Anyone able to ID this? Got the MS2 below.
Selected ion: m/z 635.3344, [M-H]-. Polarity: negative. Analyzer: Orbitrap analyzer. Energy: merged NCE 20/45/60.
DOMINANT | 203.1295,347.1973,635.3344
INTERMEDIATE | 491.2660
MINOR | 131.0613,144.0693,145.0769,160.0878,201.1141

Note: [M-H]- assumed; M = 635.3344 + 1.0073 = 636.3417 Da.
There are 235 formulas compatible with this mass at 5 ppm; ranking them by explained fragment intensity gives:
C33H48F3N4O3P +0.1 ppm, 100%
C34H48ClF3N4O2 -0.2 ppm, 100%
C28H54FN6O3PS2 -0.6 ppm, 100%
C35H46F2N6OS -0.8 ppm, 100%
C38H40N10 -3.2 ppm, 100%
Tie-break: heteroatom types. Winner C38H40N10 (-3.2 ppm, RDBE 24); runner-up C33H48F3N4O3P needs more element kinds.
Main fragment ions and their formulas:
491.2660 C29H31N8-, loss of C9H8N2
347.1973 C20H23N6-, loss of C18H16N4
160.0878 C9H10N3-, loss of C29H29N7
131.0613 C8H7N2-, loss of C30H32N8
Output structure Cc1ccc2nc(CN(CCN(Cc3nc4ccc(C)cc4[nH]3)Cc3nc4ccc(C)cc4[nH]3)Cc3nc4ccc(C)cc4[nH]3)[nH]c2c1, formula C38H40N10.
